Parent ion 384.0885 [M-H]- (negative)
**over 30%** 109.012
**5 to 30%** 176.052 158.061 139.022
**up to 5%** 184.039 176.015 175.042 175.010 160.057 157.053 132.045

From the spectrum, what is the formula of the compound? C18H18F3NO3S
Product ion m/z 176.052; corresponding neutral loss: C8H10F2O2S
Structural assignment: Cc1ccc(CNC(=O)c2cc3c(s2)CCOC3)c(OCC(F)(F)F)c1
Which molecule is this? N-{[4-methyl-2-(2,2,2-trifluoroethoxy)phenyl]methyl}-4H,6H,7H-thieno[3,2-c]pyran-2-carboxamide
MS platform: Bruker timsTOF Pro 2
Which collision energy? 60 eV
Collision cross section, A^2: 191.4
